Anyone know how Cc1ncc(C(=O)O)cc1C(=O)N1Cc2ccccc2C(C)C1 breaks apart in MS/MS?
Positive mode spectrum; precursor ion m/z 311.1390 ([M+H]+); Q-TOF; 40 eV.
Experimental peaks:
> 80.049|6.3
> 82.065|6.9
> 91.055|2.4
> 92.050|5.2
> 108.045|14.6
> 119.086|3.0
> 120.045|8.4
> 129.070|3.6
> 130.066|2.8
> 131.073|5.6
> 131.086|2.8
> 136.040|59.8
> 138.055|4.5
> 144.081|3.1
> 146.097|65.1
> 148.039|3.7
> 148.112|9.4
> 164.035|60.7
> 166.051|100.0
